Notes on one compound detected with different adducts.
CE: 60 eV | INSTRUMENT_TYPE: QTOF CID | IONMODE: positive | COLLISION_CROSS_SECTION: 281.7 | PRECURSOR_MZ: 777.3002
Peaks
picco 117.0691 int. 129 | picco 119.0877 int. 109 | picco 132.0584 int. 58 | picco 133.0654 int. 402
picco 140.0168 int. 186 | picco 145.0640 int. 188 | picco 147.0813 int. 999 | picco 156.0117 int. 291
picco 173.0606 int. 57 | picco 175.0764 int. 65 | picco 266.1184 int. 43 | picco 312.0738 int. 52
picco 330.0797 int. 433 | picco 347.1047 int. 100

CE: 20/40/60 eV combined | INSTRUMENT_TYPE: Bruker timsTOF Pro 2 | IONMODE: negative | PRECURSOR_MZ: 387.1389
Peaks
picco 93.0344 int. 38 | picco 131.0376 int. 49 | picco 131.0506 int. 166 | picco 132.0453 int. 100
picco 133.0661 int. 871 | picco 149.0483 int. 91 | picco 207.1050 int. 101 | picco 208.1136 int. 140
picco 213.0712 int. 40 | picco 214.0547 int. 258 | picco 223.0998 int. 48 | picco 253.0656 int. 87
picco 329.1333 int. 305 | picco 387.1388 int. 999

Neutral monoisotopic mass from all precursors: 388.1465 from 777.3002 as [2M+H]+, 388.1462 from 387.1389 as [M-H]-.
Q: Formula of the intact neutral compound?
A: C20H24N2O4S
Q: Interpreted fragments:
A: from the [2M+H]+ precursor, 330.0797 C17H16NO4S+, 156.0117 C6H6NO2S+, 147.0813 C10H11O+, 145.0640 C10H9O+, 133.0654 C9H9O+
Q: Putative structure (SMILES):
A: CC(C)NS(=O)(=O)c1ccc(NC(=O)COc2ccc3c(c2)CCC3)cc1
